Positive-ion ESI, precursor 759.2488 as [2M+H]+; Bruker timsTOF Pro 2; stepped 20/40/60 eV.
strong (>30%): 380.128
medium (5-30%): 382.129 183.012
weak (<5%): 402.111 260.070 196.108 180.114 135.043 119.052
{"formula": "C17H21N3O5S", "fragments": "380.128 C17H22N3O5S+", "smiles": "CC(C)c1nnc(C2CN(S(=O)(=O)c3ccc4c(c3)CCO4)CCO2)o1"}
